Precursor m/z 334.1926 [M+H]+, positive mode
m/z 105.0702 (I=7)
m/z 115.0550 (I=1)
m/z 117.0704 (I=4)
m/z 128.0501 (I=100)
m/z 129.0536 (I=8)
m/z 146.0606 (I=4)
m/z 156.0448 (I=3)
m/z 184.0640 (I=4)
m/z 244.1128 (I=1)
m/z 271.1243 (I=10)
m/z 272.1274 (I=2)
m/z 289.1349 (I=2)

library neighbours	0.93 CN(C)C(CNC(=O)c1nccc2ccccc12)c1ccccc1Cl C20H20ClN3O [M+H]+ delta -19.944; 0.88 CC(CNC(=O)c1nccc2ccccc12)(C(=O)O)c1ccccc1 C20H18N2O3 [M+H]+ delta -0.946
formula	C21H23N3O
smiles	Cc1ccc(C(CNC(=O)c2nccc3ccccc23)N(C)C)cc1
instrument	Bruker timsTOF Pro 2
collision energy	40 eV
